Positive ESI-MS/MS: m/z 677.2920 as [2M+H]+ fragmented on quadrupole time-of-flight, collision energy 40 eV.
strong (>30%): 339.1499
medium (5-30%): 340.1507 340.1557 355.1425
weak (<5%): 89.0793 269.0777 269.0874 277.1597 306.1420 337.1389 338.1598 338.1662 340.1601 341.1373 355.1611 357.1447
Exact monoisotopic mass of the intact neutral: 338.1413. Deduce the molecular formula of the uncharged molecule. C15H22N4O3S. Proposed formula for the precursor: C30H45N8O6S2+. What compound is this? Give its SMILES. NS(=O)(=O)c1cc(C(=O)N2CCCC(N3CCCC3)C2)ccn1. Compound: 4-[3-(pyrrolidin-1-yl)piperidine-1-carbonyl]pyridine-2-sulfonamide.
